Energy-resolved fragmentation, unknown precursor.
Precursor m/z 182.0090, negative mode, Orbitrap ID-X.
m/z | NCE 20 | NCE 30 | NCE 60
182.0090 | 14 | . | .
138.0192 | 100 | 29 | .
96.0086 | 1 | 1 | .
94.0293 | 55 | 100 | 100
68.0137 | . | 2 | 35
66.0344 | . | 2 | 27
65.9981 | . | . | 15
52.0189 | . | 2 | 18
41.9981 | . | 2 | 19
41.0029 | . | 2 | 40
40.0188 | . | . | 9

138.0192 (C6H4NO3-) dominates at low energy and 94.0293 (C5H4NO-) at high energy.
adduct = [M-H]-
fragments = 138.0192 C6H4NO3-, 94.0293 C5H4NO-, 66.0344 C4H4N-
formula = C7H5NO5
class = Organoheterocyclic compounds > Pyridines and derivatives > Pyridinecarboxylic acids and derivatives
name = Chelidamic acid
smiles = O=C(O)c1cc(=O)cc(C(=O)O)[nH]1
